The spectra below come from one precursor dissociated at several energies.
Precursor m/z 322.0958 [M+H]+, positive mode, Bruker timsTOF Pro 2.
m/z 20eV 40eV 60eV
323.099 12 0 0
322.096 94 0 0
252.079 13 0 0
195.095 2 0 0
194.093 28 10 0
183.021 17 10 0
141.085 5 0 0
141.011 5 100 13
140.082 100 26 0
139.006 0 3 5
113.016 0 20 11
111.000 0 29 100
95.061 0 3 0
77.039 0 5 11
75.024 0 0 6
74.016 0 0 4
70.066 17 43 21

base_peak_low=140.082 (C6H10N3O+); base_peak_high=111.000 (C6H4Cl+)
Q: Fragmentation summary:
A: 252.079 C13H15ClNO2+; 194.093 C9H12N3O2+; 183.021 C9H8ClO2+; 141.011 C7H6ClO+; 140.082 C6H10N3O+; 113.016 C6H6Cl+; 111.000 C6H4Cl+; 77.039 C6H5+
Q: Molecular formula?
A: C15H16ClN3O3
Q: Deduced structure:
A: O=C(CCOc1cccc(Cl)c1)N1CCCC1c1ncon1
Q: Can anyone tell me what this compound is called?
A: 3-(3-chlorophenoxy)-1-[2-(1,2,4-oxadiazol-3-yl)pyrrolidin-1-yl]propan-1-one
